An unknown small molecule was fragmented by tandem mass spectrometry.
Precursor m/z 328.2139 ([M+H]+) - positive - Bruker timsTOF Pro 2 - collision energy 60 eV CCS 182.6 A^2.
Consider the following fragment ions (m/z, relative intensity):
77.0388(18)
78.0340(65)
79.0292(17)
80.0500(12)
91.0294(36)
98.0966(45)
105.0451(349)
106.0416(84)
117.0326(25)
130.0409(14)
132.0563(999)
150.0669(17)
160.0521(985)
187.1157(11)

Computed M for [M+H]+: 328.2139 - 1.0073 = 327.2066
17 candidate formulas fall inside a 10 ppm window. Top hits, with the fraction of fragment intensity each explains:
C15H26FN5O2 -1.3 ppm, 99%
C18H25N5O +2.2 ppm, 100%
C16H30N3O2P -2.9 ppm, 61%
C17H30ClN3O -3.4 ppm, 46%
Equal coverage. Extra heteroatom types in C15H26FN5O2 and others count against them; C18H25N5O stands (+2.2 ppm, RDBE 9).
Peak-by-peak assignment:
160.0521 C8H6N3O+, loss of C10H20N2
132.0563 C7H6N3+, loss of C11H20N2O
98.0966 C6H12N+, loss of C12H14N4O
78.0340 C5H4N+, loss of C13H22N4O
Substructures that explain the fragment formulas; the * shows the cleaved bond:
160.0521 *C(=O)c1cnc2n[nH]c(C)c2c1
132.0563 *c1cnc2n[nH]c(C)c2c1
The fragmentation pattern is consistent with n1cc(C(=O)N2CCC(CN3CCCC3)CC2)cc2c(C)[nH]nc12, formula C18H25N5O.
